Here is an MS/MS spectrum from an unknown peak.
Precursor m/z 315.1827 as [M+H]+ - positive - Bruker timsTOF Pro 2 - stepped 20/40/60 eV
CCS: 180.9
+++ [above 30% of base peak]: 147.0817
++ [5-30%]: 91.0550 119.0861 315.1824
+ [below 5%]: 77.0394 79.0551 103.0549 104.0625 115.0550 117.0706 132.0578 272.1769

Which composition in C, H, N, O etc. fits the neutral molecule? C17H22N4O2. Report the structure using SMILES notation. CC(C)c1ccc(C(=O)N2CCC(c3nnc(N)o3)CC2)cc1. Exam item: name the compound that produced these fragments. 5-{1-[4-(propan-2-yl)benzoyl]piperidin-4-yl}-1,3,4-oxadiazol-2-amine.
